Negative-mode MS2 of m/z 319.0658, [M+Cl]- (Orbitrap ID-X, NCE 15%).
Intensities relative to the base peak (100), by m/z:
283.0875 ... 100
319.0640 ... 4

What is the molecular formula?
C16H13FN2O2
What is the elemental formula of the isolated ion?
C16H13ClFN2O2-
Total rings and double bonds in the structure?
11
What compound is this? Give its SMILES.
O=C(NCc1cccc(O)c1)c1cc2cc(F)ccc2[nH]1
